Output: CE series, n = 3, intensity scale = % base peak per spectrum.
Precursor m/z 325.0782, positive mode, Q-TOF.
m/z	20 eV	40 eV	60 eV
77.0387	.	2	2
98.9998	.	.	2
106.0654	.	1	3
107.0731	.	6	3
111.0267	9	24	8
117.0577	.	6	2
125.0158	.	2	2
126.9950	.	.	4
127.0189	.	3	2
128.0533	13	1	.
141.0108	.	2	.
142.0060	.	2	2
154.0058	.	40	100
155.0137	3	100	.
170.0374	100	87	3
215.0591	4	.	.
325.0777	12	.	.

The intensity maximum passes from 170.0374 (C8H9ClNO+) at low energy to 154.0058 (C7H5ClNO+) at high energy.
- What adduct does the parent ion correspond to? [M+H]+
- Annotated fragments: 170.0374 C8H9ClNO+, 154.0058 C7H5ClNO+, 128.0533 C6H10NS+, 111.0267 C6H7S+
- Determine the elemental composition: C15H17ClN2O2S
- SMILES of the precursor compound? COc1ccc(Cl)cc1NCC(=O)NCCc1cccs1
